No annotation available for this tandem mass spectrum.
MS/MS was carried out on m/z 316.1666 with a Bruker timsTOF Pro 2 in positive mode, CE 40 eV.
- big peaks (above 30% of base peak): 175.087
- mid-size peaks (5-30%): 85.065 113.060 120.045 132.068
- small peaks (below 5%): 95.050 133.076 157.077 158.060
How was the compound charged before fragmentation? [M+H]+. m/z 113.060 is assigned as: C6H9O2+. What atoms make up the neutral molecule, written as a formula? C17H21N3O3. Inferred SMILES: Cc1cnc(-c2cccc(NC(=O)C3(CN)CCCOC3)c2)o1. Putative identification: 3-(aminomethyl)-N-[3-(5-methyl-1,3-oxazol-2-yl)phenyl]oxane-3-carboxamide.
